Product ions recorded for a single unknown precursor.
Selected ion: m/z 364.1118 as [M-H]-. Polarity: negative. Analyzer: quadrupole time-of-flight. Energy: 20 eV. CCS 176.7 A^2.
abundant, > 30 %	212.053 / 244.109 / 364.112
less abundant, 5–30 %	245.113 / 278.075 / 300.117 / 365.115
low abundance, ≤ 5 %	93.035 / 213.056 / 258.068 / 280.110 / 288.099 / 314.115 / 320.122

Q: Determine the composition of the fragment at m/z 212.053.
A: C10H8F2NO2-
Q: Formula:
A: C17H17F2N3O4
Q: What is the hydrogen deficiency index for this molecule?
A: 10
Q: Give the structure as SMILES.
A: CC(C)(C(=O)O)n1ccc(NC(=O)c2ccc(OC3CC3(F)F)cc2)n1
